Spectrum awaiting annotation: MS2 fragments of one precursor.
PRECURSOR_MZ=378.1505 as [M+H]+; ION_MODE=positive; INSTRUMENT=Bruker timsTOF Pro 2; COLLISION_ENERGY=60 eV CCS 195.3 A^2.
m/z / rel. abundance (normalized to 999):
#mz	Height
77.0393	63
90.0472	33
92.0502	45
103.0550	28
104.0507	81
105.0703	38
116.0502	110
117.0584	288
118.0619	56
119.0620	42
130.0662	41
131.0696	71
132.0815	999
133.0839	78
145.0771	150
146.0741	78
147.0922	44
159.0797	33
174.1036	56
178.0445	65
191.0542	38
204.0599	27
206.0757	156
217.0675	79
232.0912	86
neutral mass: 377.1423
precursor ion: C19H20N7S+
fragments: 232.0912 C12H14N3S+; 217.0675 C11H11N3S+; 206.0757 C10H12N3S+; 178.0445 C8H8N3S+; 77.0393 C6H5+
diagnostic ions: 77.0393 = phenyl
formula: C19H19N7S
rdbe: 14
groups: thioether, benzene ring
name: 5-(1-{[5-(4-ethylphenyl)-4H-1,2,4-triazol-3-yl]sulfanyl}ethyl)-1-phenyl-1H-1,2,3,4-tetrazole
smiles: CCc1ccc(-c2nnc(SC(C)c3nnnn3-c3ccccc3)[nH]2)cc1
